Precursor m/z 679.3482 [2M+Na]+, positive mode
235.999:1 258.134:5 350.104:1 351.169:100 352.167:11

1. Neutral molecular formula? C19H24N2O3
2. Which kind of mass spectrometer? Bruker timsTOF Pro 2
3. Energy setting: 20/40/60 eV combined
4. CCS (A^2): 268.3
